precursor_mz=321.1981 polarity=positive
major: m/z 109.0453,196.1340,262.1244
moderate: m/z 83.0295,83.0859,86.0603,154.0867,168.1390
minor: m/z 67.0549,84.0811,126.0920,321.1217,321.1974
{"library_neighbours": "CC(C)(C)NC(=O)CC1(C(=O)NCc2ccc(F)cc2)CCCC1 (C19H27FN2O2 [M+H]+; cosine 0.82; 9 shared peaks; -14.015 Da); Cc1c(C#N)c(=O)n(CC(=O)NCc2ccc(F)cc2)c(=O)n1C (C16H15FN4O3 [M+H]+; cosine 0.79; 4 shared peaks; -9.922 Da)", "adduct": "[M+H]+", "formula": "C18H25FN2O2", "diagnostic_ions": "109.0453 = fluorobenzyl", "groups": "amide; benzene ring; aryl fluoride", "smiles": "CC(C)NC(=O)CC1(C(=O)NCc2ccc(F)cc2)CCCC1", "instrument": "Bruker timsTOF Pro 2", "collision_energy": "stepped 20/40/60 eV", "ccs": "181.7"}
